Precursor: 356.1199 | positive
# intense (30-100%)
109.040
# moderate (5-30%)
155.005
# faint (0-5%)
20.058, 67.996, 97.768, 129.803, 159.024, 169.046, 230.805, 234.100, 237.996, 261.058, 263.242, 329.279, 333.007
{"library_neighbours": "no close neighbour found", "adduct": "[M+Na]+", "neutral_mass": "333.1300", "formula": "C14H18F3N3O3", "fragments": "109.040 C5H5N2O+", "rdbe": "6", "smiles": "Cc1c(C(=O)N2CCC(C(=O)O)(C(F)(F)F)C2)cnn1C(C)C", "instrument": "Bruker timsTOF Pro 2", "collision_energy": "60 eV", "ccs": "184.0"}
